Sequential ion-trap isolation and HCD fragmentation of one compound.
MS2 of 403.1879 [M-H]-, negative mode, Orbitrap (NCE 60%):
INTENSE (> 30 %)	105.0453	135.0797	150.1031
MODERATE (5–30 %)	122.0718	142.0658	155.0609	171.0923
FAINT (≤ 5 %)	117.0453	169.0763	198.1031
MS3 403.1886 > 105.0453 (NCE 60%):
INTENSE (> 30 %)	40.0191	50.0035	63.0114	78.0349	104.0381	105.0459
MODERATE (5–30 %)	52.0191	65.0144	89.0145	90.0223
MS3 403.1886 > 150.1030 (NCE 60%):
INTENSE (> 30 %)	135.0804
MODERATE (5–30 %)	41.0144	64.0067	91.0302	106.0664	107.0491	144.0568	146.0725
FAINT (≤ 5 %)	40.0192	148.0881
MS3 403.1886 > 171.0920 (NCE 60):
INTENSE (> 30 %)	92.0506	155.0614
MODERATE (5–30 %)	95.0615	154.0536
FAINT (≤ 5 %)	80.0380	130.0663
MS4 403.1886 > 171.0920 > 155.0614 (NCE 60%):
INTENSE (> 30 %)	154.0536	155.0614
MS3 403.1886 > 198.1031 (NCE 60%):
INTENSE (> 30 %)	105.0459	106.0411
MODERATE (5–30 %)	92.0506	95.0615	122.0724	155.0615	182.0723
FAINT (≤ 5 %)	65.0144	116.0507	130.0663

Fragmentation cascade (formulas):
C22H23N6O2- -(C16H18N4O2)-> C6H5N2-
C22H23N6O2- -(C14H11N3O2)-> C8H12N3-
C22H23N6O2- -(C11H12N4O2)-> C11H11N2- -(CH4)-> C10H7N2-
C22H23N6O2- -(C10H11N3O2)-> C12H12N3-
Formula: C22H24N6O2
Smiles: Cn1nc2c(c1NC(=O)C(=O)N1CCc3c(cnn3-c3ccccc3)C1)CCCC2
